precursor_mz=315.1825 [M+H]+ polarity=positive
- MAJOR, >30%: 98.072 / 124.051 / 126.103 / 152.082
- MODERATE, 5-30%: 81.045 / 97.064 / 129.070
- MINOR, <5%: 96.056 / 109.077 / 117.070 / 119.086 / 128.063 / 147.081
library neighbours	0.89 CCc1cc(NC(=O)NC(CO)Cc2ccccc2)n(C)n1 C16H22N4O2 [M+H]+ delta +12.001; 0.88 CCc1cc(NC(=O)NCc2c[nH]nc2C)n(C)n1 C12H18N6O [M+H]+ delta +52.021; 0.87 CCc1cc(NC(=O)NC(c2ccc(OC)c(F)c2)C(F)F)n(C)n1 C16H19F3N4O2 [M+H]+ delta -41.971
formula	C17H22N4O2
rdbe	9
smiles	C1(O)CCc2ccccc2C1NC(=O)Nc1c(C)cnn1CC
instrument	Bruker timsTOF Pro 2
collision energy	40 eV
ccs	176.9
